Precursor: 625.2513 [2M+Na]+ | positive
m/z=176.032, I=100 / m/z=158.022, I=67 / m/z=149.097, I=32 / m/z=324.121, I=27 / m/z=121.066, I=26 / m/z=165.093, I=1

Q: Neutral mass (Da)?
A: 301.1314
Q: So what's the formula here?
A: C17H19NO4
Q: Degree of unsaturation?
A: 9
Q: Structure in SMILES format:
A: COc1ccc(C(C)COC(=O)c2ccc(C)[nH]c2=O)cc1
Q: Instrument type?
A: Bruker timsTOF Pro 2
Q: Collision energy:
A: 60 eV
Q: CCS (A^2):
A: 245.0
